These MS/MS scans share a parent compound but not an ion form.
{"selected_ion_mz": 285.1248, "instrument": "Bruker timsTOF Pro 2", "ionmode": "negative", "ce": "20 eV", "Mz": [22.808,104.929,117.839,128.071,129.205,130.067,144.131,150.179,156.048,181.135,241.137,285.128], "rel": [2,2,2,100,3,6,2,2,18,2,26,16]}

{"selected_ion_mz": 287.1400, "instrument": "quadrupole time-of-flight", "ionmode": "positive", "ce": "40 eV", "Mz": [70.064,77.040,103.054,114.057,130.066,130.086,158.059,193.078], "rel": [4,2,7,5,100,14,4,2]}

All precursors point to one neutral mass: 286.1321 from 285.1248 as [M-H]-; 286.1327 from 287.1400 as [M+H]+.
Q: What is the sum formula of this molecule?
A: C16H18N2O3
Q: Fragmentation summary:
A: from the [M-H]- precursor, 241.137 C15H17N2O-; 156.048 C10H6NO-; 130.067 C9H8N-; 128.071 C6H10NO2-
Q: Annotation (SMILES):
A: c12ccccc1[nH]cc2CC(=O)N1CCCC1CC(=O)O
